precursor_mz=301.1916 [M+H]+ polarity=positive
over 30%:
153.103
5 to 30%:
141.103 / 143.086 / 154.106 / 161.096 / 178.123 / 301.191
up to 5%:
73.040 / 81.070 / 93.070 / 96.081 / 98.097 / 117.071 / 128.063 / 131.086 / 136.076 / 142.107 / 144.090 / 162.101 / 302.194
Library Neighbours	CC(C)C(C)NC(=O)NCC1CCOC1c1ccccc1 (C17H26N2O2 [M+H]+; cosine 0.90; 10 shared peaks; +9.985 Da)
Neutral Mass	300.1838
Candidate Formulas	C9H26FN6O2P (+1.4 ppm), C18H24N2O2 (+1.8 ppm), C16H23F3N2 (+10.0 ppm); 17 CHNOPSFCl formulas within 10 ppm
Formula	C18H24N2O2
Fragments	178.123 C11H16NO+, 161.096 C11H13O+, 153.103 C8H13N2O+, 143.086 C11H11+, 141.103 C7H13N2O+
Groups	urea; benzene ring
Smiles	O=C(NCC1CCOC1c1ccccc1)NC1CC=CCC1
Instrument	Bruker timsTOF Pro 2
Collision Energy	20 eV
Ccs	176.3
